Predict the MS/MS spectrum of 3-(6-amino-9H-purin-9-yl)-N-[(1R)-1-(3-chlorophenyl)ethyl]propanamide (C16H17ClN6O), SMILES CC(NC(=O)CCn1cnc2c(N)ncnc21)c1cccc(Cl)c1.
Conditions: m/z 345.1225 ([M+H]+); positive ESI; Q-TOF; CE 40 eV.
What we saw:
Tall, > 30 %: 136.0626 [C5H6N5+] / 139.0318 [C8H8Cl+] | Medium, 5–30 %: 72.0456 [C3H6NO+] / 103.0551 [C8H7+] / 345.1232 [C16H18ClN6O+] | Short, ≤ 5 %: 119.0364
Collision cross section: 171.9
